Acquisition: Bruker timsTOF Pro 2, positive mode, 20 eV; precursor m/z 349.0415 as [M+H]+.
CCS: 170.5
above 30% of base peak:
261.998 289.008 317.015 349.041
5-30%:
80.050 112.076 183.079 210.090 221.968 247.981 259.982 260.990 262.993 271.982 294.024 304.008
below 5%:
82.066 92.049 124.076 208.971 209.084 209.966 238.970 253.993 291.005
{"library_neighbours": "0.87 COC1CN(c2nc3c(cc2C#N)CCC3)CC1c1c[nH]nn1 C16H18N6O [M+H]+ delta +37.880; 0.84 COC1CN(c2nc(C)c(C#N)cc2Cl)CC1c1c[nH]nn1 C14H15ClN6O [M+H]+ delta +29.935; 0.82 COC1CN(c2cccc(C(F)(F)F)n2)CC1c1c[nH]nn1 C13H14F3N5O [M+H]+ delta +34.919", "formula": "C13H13BrN6O", "fragments": "317.015 C12H10BrN6+; 262.993 C10H8BrN4+; 261.998 C11H9BrN3+; 247.981 C10H7BrN3+; 80.050 C5H6N+", "smiles": "COC1CN(c2ncc(Br)cc2C#N)CC1c1c[nH]nn1"}
